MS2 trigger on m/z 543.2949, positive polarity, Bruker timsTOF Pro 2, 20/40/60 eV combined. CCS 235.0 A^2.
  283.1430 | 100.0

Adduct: [2M+Na]+
Formula: C15H20N2O2
Precursor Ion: C30H40N4NaO4+
